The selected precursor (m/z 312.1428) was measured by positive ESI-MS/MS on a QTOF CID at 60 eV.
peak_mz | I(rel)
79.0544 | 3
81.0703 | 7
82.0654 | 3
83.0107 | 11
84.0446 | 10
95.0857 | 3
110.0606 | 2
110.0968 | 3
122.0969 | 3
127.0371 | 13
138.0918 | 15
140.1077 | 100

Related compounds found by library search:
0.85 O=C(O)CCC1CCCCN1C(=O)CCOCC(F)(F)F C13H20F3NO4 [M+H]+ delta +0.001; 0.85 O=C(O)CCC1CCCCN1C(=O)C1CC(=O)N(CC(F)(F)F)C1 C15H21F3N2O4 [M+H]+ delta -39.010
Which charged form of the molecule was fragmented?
[M+H]+
Exact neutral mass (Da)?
311.1344
Formulas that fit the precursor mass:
C14H16F3N5 (-0.8 ppm), C13H20F3NO4 (+3.5 ppm), C8H18F5N5O2 (-8.2 ppm); 27 CHNOPSFCl formulas within 10 ppm
What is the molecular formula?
C13H20F3NO4
Report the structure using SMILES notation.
CC(OCC(F)(F)F)C(=O)N1CCCCC1CCC(=O)O
